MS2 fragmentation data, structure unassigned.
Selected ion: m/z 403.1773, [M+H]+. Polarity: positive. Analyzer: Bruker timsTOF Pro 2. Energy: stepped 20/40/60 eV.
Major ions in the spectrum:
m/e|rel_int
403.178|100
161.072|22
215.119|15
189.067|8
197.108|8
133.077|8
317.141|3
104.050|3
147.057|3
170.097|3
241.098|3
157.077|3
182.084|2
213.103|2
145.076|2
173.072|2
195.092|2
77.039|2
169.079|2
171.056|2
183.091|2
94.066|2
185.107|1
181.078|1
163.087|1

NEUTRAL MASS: 402.1692
PRECURSOR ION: C23H23N4O3+
FRAGMENTS: 317.141 C19H17N4O+; 215.119 C13H15N2O+; 197.108 C13H13N2+; 189.067 C10H9N2O2+; 161.072 C9H9N2O+; 133.077 C8H9N2+
FORMULA: C23H22N4O3
RDBE: 15
GROUPS: amide, lactam, benzene ring, pyrazole
SMILES: O=C1CCc2cc(NC(=O)C3CCOC3c3cnn(-c4ccccc4)c3)ccc2N1
